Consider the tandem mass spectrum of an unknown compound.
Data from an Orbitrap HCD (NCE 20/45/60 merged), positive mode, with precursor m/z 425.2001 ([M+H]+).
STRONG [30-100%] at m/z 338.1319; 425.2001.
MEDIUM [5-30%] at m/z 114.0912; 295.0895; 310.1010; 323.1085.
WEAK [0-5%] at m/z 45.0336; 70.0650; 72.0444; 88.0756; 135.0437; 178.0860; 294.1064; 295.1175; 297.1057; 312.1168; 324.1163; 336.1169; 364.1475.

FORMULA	C23H28N4O2S
SMILES	COc1ccc(-c2nc(N3CCN(CCO)CC3)c3c4c(sc3n2)CCCC4)cc1
